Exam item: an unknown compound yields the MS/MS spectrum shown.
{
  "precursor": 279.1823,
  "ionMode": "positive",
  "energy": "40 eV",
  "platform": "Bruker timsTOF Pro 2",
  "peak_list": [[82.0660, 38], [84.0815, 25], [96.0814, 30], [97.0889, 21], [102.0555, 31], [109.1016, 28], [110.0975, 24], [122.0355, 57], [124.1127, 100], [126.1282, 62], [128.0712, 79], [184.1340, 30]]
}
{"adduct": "[M+H]+", "formula": "C14H22N4O2", "smiles": "CCCC1(COC)CCCN1C(=O)Nc1cccnn1", "name": "2-(methoxymethyl)-2-propyl-N-(pyridazin-3-yl)pyrrolidine-1-carboxamide"}
